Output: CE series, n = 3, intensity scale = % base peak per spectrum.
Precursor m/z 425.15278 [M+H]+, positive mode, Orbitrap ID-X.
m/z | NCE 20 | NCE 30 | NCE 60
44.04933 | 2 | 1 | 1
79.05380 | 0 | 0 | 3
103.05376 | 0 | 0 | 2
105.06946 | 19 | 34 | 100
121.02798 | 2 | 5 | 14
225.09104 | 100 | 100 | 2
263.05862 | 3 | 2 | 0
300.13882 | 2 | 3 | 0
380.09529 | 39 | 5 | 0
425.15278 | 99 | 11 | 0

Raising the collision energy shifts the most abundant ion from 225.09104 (C15H13O2+) to 105.06946 (C8H9+).
Determine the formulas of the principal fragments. 380.09529 C21H18NO4S+, 225.09104 C15H13O2+, 121.02798 C7H5O2+, 105.06946 C8H9+
Best-fit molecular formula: C23H24N2O4S
In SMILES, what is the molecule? c1cccc(CCOc2ccc(C(=O)Nc3ccc(S(=O)(=O)N(C)C)cc3)cc2)c1
